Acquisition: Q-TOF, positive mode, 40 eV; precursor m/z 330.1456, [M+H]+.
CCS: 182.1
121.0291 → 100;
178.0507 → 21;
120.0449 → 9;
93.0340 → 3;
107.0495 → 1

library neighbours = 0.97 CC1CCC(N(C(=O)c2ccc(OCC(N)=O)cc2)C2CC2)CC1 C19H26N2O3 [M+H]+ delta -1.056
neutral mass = 329.1376
candidate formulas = C17H19N3O4 (+2.3 ppm), C16H24ClNO4 (-3.2 ppm), C12H25F2N3OS2 (-7.3 ppm), C14H20F5NO2 (-9.4 ppm); 47 CHNOPSFCl formulas within 10 ppm
formula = C17H19N3O4
fragments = 178.0507 C9H8NO3+, 121.0291 C7H5O2+, 120.0449 C7H6NO+, 93.0340 C6H5O+
rdbe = 10
smiles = Cc1cc(C2CCCN2C(=O)c2ccc(OCC(N)=O)cc2)no1
